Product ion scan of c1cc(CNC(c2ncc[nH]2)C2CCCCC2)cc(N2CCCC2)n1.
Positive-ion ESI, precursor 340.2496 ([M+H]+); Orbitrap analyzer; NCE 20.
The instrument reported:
69.0446 2
163.1228 12
176.1183 2
177.1260 28
178.1338 100
272.2121 36
340.2488 14
